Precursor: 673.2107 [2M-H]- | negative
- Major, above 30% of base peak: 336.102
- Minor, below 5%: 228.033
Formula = C15H19N3O4S
Instrument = Bruker timsTOF Pro 2
Collision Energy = 20 eV
Ccs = 246.9
